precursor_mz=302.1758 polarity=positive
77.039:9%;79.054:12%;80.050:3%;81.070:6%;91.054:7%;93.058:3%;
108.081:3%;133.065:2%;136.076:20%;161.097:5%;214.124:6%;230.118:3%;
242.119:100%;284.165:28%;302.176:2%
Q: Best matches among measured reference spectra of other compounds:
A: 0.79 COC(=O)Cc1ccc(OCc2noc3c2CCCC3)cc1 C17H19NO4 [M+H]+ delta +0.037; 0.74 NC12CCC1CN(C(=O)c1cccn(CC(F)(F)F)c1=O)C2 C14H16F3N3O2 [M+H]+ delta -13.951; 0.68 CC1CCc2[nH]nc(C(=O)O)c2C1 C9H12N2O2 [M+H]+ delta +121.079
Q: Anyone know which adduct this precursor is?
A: [M+H]+
Q: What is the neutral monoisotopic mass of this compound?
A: 301.1678
Q: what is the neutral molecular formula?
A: C18H23NO3
Q: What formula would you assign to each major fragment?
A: 284.165 C18H22NO2+; 242.119 C15H16NO2+; 214.124 C14H16NO+; 136.076 C8H10NO+; 91.054 C7H7+; 81.070 C6H9+; 79.054 C6H7+; 77.039 C6H5+
Q: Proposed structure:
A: CC(O)CCc1ccc(OCc2noc3c2CCCC3)cc1
Q: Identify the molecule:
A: 4-{4-[(4,5,6,7-tetrahydro-1,2-benzoxazol-3-yl)methoxy]phenyl}butan-2-ol
Q: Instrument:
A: Bruker timsTOF Pro 2
Q: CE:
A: stepped 20/40/60 eV
Q: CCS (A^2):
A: 252.4
